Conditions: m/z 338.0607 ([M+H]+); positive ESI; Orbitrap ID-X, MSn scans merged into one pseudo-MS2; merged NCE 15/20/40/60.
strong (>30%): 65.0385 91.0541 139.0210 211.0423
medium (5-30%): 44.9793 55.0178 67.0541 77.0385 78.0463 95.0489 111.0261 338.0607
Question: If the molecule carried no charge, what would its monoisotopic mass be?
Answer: 337.0539
Question: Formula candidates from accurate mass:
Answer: C22H8FNO2 (-1.4 ppm), C16H16ClNO3S (-1.5 ppm), C12H14F2NO6P (+2.2 ppm), C9H13ClFN7O2S (+3.0 ppm); 49 CHNOPSFCl formulas within 5 ppm
Question: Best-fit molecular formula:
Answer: C16H16ClNO3S
Question: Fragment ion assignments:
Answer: 211.0423 C10H11O3S+, 139.0210 C7H7OS+, 91.0541 C7H7+
Question: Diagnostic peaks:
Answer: 77.0385 = phenyl
Question: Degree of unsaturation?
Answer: 9
Question: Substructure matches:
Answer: amide; sulfone; benzene ring; aryl chloride
Question: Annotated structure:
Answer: Cc1ccc(S(=O)(=O)CCC(=O)Nc2ccc(Cl)cc2)cc1
